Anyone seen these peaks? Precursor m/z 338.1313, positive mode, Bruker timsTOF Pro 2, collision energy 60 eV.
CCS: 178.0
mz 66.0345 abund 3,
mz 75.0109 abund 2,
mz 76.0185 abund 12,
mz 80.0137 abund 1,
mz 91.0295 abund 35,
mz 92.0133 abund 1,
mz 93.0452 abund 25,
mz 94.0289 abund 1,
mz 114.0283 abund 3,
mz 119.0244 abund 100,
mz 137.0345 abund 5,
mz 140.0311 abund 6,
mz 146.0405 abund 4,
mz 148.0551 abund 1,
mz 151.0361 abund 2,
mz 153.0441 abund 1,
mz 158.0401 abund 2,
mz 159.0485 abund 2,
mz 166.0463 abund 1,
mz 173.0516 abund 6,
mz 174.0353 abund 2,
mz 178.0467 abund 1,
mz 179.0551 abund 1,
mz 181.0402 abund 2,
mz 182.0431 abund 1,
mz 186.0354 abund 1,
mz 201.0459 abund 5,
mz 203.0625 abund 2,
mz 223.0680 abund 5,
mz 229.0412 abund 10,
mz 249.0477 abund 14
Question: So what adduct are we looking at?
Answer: [M+H]+
Question: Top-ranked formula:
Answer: C16H17F2N3O3
Question: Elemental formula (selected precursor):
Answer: C16H18F2N3O3+
Question: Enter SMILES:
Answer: CC(CO)N(C)C(=O)Nc1ccnc(Oc2ccc(F)cc2F)c1
Question: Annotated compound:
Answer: 1-[2-(2,4-difluorophenoxy)pyridin-4-yl]-3-[(2R)-1-hydroxypropan-2-yl]-3-methylurea
